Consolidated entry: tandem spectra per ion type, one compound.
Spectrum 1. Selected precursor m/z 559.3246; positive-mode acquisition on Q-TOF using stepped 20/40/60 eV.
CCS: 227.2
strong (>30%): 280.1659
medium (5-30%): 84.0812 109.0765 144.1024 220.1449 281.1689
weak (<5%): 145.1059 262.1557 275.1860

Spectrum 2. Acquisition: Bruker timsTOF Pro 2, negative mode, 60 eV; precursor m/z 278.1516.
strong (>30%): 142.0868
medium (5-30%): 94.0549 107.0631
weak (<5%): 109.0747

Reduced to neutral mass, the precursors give 279.1587 from 559.3246 as [2M+H]+; 279.1589 from 278.1516 as [M-H]-.
{"formula": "C14H21N3O3", "fragments": "from the [2M+H]+ precursor, 280.1659 C14H22N3O3+, 220.1449 C12H18N3O+, 144.1024 C7H14NO2+, 109.0765 C6H9N2+, 84.0812 C5H10N+", "smiles": "Cc1n[nH]c(C)c1CC(=O)N1CCCCC1CC(=O)O", "name": "2-{1-[2-(3,5-dimethyl-1H-pyrazol-4-yl)acetyl]piperidin-2-yl}acetic acid"}
